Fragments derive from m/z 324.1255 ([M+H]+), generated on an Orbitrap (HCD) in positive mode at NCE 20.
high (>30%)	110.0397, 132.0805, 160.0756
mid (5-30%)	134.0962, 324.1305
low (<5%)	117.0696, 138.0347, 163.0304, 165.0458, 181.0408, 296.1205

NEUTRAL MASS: 323.1182
PRECURSOR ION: C17H15FN5O+
FRAGMENTS: 160.0756 C10H10NO+; 134.0962 C9H12N+; 132.0805 C9H10N+; 117.0696 C9H9+
FORMULA: C17H14FN5O
RDBE: 13
GROUPS: amide, benzene ring, aryl fluoride
SMILES: O=C(c1nnn(-c2ccc(F)cc2)n1)N1CCc2ccccc2C1
